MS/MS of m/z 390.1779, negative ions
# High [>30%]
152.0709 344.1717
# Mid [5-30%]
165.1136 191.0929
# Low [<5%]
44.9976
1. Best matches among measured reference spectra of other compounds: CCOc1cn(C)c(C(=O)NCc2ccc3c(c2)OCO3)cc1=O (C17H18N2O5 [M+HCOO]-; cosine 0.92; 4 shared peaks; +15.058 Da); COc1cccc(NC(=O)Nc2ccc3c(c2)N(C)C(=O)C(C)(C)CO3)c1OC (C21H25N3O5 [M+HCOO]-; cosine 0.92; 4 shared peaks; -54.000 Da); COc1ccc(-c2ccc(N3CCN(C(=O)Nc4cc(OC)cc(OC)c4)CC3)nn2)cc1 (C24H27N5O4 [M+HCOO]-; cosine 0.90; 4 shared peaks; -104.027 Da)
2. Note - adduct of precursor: [M+HCOO]-
3. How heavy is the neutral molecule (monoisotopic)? 345.1801
4. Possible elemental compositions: C13H28FNO8 (-0.6 ppm), C17H23N5O3 (-1.1 ppm), C16H31Cl2F2N (-1.3 ppm), C9H25ClFN9O2 (-2.0 ppm); 19 CHNOPSFCl formulas within 5 ppm
5. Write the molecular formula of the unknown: C17H23N5O3
6. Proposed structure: O=C(Nc1cc(OC)cc(OC)c1)Nc1c(C)nc(N(C)C)nc1C
7. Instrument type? Orbitrap ID-X
8. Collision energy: NCE 15%
